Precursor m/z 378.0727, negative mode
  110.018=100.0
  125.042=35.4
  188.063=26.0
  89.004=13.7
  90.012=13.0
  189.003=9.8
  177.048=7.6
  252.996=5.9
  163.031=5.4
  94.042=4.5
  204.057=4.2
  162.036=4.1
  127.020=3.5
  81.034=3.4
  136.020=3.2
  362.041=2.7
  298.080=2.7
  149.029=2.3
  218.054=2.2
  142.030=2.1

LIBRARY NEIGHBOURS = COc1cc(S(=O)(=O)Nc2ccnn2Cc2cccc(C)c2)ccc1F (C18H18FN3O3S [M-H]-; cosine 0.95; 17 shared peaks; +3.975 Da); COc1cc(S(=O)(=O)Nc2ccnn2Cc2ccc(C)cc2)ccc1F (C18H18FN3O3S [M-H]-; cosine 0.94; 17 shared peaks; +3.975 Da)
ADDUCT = [M-H]-
CANDIDATE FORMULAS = C17H15F2N3O3S (-0.6 ppm), C9H19F2N5O5S2 (+1.1 ppm), C10H20F2N3O6PS (+5.6 ppm), C14H25Cl2F2NS2 (+6.9 ppm), C15H12F3N7S (-7.2 ppm); 153 CHNOPSFCl formulas within 10 ppm
FORMULA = C17H15F2N3O3S
FRAGMENTS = 189.003 C7H6FO3S-; 188.063 C10H7FN3-; 136.020 C10H2N-; 89.004 C6HO-
SMILES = COc1cc(S(=O)(=O)Nc2ccnn2Cc2ccc(F)cc2)ccc1F
INSTRUMENT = Bruker timsTOF Pro 2
COLLISION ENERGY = 60 eV
CCS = 178.8
